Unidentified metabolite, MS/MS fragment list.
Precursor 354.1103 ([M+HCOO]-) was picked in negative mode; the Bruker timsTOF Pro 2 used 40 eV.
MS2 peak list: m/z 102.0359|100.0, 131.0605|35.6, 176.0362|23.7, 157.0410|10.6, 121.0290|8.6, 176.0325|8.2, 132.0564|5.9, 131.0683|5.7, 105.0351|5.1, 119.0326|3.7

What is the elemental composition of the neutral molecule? C17H15N3O3. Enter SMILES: N#Cc1cccc(CNC(=O)NCc2ccc3c(c2)OCO3)c1.
